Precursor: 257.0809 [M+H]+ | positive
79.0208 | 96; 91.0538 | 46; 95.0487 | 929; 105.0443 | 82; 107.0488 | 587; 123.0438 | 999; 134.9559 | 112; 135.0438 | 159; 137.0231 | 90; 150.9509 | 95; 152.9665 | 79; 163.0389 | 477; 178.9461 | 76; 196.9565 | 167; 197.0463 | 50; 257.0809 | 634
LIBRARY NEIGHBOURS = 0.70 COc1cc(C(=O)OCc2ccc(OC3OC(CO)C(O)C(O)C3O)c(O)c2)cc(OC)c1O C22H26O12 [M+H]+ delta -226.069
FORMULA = C15H12O4
NP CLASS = Shikimates and Phenylpropanoids / Isoflavonoids
SMILES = O=C1c2ccc(O)cc2OCC1c1ccc(O)cc1
NAME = s-dihydrodaidzein
MAIN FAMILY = Fabaceae
INSTRUMENT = Orbitrap ID-X
COLLISION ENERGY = stepped or merged NCE 20/30/60
